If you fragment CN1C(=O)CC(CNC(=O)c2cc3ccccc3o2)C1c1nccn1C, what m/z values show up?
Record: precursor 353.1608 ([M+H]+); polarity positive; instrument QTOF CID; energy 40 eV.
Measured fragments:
dominant (above 30% of base peak): 110.0603 [C6H8NO+]
intermediate (5-30%): 82.0652 [C5H8N+]	83.0604 [C4H7N2+]	121.0763 [C7H9N2+]	133.0766 [C8H9N2+]	145.0290 [C9H5O2+]	149.0715 [C8H9N2O+]	161.0712 [C9H9N2O+]	180.1139 [C9H14N3O+]	192.1135 [C10H14N3O+]
minor (below 5%): 135.0915 [C8H11N2+]	322.1187 [C18H16N3O3+]
Ion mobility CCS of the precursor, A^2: 188.1
